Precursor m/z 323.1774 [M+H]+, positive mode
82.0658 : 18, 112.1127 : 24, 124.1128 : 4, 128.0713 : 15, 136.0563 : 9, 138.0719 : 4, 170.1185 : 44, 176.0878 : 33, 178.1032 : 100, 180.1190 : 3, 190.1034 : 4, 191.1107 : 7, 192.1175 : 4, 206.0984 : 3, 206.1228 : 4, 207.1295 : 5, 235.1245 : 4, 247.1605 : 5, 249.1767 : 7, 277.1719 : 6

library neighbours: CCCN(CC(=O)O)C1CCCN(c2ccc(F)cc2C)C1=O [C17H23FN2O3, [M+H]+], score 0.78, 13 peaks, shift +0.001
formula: C17H23FN2O3
smiles: CCCN(CC(=O)O)C1CCCN(c2cc(C)ccc2F)C1=O
instrument: Bruker timsTOF Pro 2
collision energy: 40 eV
ccs: 176.7
